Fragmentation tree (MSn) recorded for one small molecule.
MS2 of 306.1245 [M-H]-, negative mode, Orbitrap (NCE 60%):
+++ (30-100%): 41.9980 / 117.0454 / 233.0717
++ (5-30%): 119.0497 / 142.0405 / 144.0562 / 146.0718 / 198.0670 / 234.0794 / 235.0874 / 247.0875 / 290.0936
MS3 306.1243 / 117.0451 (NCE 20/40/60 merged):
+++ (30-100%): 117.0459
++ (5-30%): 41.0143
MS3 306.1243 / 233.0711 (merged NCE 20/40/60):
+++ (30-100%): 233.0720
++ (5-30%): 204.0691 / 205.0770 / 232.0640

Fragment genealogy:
C18H16N3O2-, minus C11H11NO2 gives C7H5N2-
C18H16N3O2-, minus C3H7NO gives C15H9N2O-
Which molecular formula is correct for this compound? C18H17N3O2
What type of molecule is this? Organoheterocyclic compounds > Benzodiazepines
Give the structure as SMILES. C12=C(C(=O)NC1)C(c1ccc(OC)cc1)Nc1ccccc1N2
